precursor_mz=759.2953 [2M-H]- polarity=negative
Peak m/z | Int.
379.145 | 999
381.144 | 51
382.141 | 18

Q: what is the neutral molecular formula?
C17H24N4O4S
Precursor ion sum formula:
C34H47N8O8S2-
MS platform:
Bruker timsTOF Pro 2
Which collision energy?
20 eV
CCS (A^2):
260.6
